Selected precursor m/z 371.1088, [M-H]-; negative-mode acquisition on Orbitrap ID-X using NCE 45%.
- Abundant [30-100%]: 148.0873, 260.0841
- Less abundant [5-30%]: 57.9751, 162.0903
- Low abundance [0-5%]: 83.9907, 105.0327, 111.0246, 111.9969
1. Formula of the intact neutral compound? C17H17FN6OS
2. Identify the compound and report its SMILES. CC(C)Cc1cc(-c2nn3c(COc4ccc(F)cc4)nnc3s2)n[nH]1
